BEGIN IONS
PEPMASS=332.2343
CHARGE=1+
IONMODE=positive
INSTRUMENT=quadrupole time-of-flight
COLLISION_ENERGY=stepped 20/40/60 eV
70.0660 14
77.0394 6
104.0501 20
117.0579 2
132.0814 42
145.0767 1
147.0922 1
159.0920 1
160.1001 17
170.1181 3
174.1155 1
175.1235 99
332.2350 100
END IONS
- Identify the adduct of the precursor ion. [M+H]+
- Theoretical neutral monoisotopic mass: 331.2260
- Annotated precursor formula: C19H30N3O2+
- Dominant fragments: 175.1235 C11H15N2+, 160.1001 C10H12N2+, 104.0501 C7H6N+, 77.0394 C6H5+, 70.0660 C4H8N+
- m/z 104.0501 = C7H6N+
- Proposed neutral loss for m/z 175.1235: C8H15NO2
- Which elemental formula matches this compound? C19H29N3O2
- Ring/double-bond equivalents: 7
- Functional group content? amide; alcohol; tertiary amine; pyridine; piperidine
- SMILES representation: O=C(CCc1ccncc1)NC1CCN(C2CCCCC2O)CC1
